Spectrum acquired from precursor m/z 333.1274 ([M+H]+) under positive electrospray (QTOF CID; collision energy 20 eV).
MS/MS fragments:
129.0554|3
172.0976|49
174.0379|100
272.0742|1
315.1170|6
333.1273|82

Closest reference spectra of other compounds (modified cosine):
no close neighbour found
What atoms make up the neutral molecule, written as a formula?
C17H20N2O3S
Product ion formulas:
315.1170 C17H19N2O2S+, 174.0379 C10H8NS+, 172.0976 C8H14NO3+, 129.0554 C6H9O3+
Assigned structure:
COCC1(C(=O)O)CCN(Cc2ncc(-c3ccccc3)s2)C1
